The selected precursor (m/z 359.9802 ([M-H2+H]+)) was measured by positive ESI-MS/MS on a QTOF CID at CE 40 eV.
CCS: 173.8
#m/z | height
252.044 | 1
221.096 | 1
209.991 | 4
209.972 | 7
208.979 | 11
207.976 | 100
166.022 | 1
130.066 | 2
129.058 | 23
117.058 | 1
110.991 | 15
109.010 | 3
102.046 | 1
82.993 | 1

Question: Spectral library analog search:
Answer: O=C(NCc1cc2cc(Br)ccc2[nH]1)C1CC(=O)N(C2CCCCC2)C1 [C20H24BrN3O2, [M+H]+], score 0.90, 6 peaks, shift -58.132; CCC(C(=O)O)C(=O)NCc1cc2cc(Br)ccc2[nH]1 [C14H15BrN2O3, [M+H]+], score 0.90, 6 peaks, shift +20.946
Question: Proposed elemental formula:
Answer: C15H12BrN3OS
Question: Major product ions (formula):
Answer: 209.991 C9H9BrN+, 207.976 C9H7BrN+, 129.058 C9H7N+
Question: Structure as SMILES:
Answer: Brc1ccc2c(c1)N(Cc1nnc(-c3cccs3)o1)CC2
Question: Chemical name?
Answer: 6-bromo-1-{[5-(thiophen-2-yl)-1,3,4-oxadiazol-2-yl]methyl}-2,3-dihydro-1H-indole
